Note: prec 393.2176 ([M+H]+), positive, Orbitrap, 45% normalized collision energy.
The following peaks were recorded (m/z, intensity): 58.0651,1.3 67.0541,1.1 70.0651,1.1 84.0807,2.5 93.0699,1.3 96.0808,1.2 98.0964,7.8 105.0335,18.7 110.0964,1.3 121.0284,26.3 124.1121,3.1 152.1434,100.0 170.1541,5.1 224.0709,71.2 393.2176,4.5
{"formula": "C24H28N2O3", "smiles": "O=C(Nc1ccc(C(=O)OCC2CCCN3CCCCC23)cc1)c1ccccc1"}
